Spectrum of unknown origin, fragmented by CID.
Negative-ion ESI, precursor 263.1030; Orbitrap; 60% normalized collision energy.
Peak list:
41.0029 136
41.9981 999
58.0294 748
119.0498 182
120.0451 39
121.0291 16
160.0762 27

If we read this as [M-H]-, the neutral should be 263.1030 + 1.0073 = 264.1103 Da.
The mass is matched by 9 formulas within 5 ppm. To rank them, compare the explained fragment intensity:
C7H17N6O3P +1.1 ppm, 100%
C13H16N2O4 -2.8 ppm, 100%
C11H18F2N2OS -1.9 ppm, 98%
C8H17ClN6O2 +0.5 ppm, 89%
Result: C13H16N2O4 (-2.8 ppm, RDBE 7). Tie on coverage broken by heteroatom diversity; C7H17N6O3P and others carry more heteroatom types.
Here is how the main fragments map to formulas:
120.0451 C7H6NO-, loss of C6H9NO3
58.0294 C2H4NO-, loss of C11H11NO3
41.9981 CNO-, loss of C12H15NO3; cyanate
41.0029 C2HO-, loss of C11H14N2O3
Substructure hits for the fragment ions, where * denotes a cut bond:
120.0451 *NC(=O)c1ccc(*)cc1
58.0294 *CC(N)=O
Compound: CC(C)(CC(N)=O)NC(=O)c1ccc(C(=O)O)cc1; Formula: C13H16N2O4
